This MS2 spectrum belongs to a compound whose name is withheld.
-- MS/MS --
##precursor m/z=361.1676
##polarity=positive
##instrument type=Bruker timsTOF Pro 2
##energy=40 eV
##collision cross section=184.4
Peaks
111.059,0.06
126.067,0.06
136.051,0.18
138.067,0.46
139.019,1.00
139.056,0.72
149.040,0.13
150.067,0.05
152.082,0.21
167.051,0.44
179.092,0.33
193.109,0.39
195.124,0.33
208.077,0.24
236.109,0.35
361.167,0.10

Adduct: [M+H]+
Formula: C18H21FN4O3
Assigned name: 4-[4-(2-ethoxy-3-fluorobenzoyl)piperazin-1-yl]-6-methoxypyrimidine
Which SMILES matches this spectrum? CCOc1c(F)cccc1C(=O)N1CCN(c2cc(OC)ncn2)CC1
